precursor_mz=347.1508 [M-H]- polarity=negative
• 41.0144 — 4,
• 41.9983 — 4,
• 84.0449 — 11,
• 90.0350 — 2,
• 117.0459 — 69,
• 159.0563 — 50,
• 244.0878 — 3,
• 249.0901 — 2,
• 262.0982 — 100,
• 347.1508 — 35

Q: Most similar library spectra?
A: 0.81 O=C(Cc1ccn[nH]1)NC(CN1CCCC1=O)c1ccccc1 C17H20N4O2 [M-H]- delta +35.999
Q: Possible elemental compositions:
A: C17H24ClF3N2 (+0.2 ppm), C15H21ClN8 (+0.9 ppm), C20H20N4O2 (-1.6 ppm), C15H20F4N4O (+2.2 ppm), C13H25FN6S2 (+4.2 ppm); 31 CHNOPSFCl formulas within 5 ppm
Q: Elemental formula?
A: C20H20N4O2
Q: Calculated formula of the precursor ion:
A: C20H19N4O2-
Q: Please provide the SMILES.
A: N(C(=O)c1cccc2cn[nH]c12)C(CN1CCCC1=O)c1ccccc1
Q: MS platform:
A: Orbitrap ID-X, MSn scans merged into one pseudo-MS2
Q: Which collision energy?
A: stepped or merged NCE 20/30/40/60
